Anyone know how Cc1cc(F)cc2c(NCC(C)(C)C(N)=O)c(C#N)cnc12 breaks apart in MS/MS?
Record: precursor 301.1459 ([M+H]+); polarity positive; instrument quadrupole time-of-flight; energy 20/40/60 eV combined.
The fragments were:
**Tall [>30%]** 214.078 [C12H9FN3+], 256.125 [C15H15FN3+], 301.146 [C16H18FN4O+]
**Medium [5-30%]** 172.044 [C10H5FN2+], 186.059 [C11H7FN2+], 194.072 [C12H8N3+], 199.054, 202.078 [C11H9FN3+], 213.077, 241.101, 284.120 [C16H15FN3O+]
**Short [<5%]** 160.053, 187.064, 198.046 [C11H5FN3+], 228.057, 240.094 [C14H11FN3+]
Ion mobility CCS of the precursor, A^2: 170.0
